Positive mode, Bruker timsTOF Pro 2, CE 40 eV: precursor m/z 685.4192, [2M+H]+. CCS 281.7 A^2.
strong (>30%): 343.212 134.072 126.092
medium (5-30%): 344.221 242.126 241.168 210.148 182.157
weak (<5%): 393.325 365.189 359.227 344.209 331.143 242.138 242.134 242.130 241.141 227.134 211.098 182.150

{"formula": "C19H26N4O2", "rdbe": "9", "groups": "amide, benzene ring, pyrazole", "smiles": "CC(C)(C)C(=O)NC1CCC(C(=O)Nc2ccc3c[nH]nc3c2)CC1", "name": "4-(2,2-dimethylpropanamido)-N-(2H-indazol-6-yl)cyclohexane-1-carboxamide"}
